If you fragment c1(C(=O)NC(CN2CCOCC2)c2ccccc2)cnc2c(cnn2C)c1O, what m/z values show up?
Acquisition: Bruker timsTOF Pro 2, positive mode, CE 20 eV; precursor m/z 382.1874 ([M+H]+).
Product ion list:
    120.082; 3 <C8H10N+>
    175.062; 6 <C8H7N4O+>
    190.123; 37 <C12H16NO+>
    295.119; 75 <C16H15N4O2+>
    382.188; 100 <C20H24N5O3+>
CCS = 196.0
